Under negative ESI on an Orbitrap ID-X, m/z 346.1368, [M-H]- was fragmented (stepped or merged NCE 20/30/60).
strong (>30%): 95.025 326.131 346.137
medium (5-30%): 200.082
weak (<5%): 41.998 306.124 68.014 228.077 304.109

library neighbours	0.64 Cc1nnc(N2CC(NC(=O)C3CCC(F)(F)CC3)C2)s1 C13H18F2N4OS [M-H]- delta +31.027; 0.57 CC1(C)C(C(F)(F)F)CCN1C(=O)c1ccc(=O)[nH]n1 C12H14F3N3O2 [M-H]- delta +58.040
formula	C18H19F2N3O2
smiles	O=C(Nc1cccc(Cn2cccnc2=O)c1)C1CCCC(F)(F)C1
